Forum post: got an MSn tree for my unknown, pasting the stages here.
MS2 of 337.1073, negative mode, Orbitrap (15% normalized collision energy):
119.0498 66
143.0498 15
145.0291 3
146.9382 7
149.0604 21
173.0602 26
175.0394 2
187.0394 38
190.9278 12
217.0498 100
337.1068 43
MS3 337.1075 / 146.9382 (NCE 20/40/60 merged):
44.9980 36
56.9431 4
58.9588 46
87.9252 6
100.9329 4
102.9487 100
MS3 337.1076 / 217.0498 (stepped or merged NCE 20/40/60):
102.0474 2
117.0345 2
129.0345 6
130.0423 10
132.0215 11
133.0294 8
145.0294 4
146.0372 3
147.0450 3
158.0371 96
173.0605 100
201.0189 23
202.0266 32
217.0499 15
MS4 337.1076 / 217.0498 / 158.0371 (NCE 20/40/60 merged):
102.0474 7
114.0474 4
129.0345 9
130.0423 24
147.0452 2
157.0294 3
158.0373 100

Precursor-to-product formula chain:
C20H17O5-, minus C8H8O gives C12H9O4-, minus C2H3O2 gives C10H6O2-
Which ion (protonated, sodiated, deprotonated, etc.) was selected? [M-H]-. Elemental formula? C20H18O5. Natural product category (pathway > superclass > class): Shikimates and Phenylpropanoids > Diarylheptanoids. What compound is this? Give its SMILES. COc1cc(C=CC(=O)CC(=O)C=Cc2ccc(O)cc2)ccc1O. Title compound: Demethoxycurcumin. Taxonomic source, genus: Curcuma.
